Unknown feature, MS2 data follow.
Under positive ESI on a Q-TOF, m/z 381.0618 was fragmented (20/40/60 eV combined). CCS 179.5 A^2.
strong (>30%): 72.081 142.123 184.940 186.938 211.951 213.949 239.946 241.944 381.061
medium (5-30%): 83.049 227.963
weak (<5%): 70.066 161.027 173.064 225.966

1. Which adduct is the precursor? [M+H]+
2. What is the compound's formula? C17H18BrFN2O2
3. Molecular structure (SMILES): O=C(c1cc2c(F)cc(Br)cc2[nH]1)N(CC1CCOC1)C1CC1
